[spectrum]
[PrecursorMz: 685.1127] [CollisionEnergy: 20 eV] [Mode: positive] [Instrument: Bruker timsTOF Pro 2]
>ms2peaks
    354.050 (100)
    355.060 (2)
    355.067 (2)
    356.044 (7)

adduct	[2M+Na]+
neutral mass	331.0602
formula	C13H12F3N3O2S
